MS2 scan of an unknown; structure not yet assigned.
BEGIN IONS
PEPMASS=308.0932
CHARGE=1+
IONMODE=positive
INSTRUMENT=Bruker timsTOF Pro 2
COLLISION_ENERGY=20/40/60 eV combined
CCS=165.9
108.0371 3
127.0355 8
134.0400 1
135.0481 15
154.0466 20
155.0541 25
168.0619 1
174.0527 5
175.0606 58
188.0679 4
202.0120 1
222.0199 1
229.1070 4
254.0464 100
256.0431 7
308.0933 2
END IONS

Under [M+H]+, neutral M equals 308.0932 - 1.0073 = 307.0859 Da.
formula_candidates=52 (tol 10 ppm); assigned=C13H16F3NO2S; error=+1.8 ppm; rdbe=5
Assign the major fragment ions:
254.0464 C9H11F3NO2S+, loss of C4H6
188.0679 C9H9F3N+, loss of C4H8O2S
174.0527 C8H7F3N+, loss of C5H10O2S
154.0466 C8H6F2N+, loss of C5H11FO2S
127.0355 C7H5F2+, loss of C6H12FNO2S
Everything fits N-(cyclopropylmethyl)-4-methanesulfonyl-N-methyl-2-(trifluoromethyl)aniline, C13H16F3NO2S, SMILES c1(N(C)CC2CC2)ccc(S(C)(=O)=O)cc1C(F)(F)F.
